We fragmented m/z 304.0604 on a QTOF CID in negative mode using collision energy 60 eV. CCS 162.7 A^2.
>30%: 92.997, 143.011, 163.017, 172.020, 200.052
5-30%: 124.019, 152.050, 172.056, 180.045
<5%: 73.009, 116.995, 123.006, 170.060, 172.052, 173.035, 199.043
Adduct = [M-H]-
Neutral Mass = 305.0675
Fragments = 200.052 C12H7FNO-; 199.043 C12H6FNO-; 172.056 C11H7FN-; 163.017 C7H3F4-; 143.011 C7H2F3-
Formula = C13H11F4NO3
Smiles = OC(=O)C1CCCN1C(=O)c1cc(F)cc(C(F)(F)F)c1
